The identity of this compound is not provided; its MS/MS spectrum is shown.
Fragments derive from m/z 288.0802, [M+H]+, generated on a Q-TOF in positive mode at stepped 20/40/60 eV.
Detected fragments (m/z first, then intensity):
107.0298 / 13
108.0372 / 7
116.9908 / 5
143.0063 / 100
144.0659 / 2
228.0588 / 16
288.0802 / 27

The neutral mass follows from [M+H]+ as 288.0802 - 1.0073 = 287.0729 Da.
40 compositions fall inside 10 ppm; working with C13H15ClFNO3 (+1.7 ppm; RDBE 6).
Breaking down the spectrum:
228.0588 C11H12ClFNO+, loss of C2H4O2
143.0063 C7H5ClF+, loss of C6H11NO3
108.0372 C7H5F+, loss of C6H11ClNO3
107.0298 C7H4F+, loss of C6H12ClNO3
Answer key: methyl 4-[(3-chloro-2-fluorophenyl)methyl]morpholine-2-carboxylate (C13H15ClFNO3); SMILES COC(=O)C1CN(Cc2cccc(Cl)c2F)CCO1
